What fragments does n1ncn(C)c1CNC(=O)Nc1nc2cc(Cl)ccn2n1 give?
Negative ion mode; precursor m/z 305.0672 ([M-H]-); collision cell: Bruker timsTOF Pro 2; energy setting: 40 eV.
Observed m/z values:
**Dominant (>30%)** 131.0359 [C6H3N4-], 167.0132 [C6H4ClN4-]
**Intermediate (5-30%)** 76.0199
**Minor (<5%)** 89.0146
CCS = 173.6
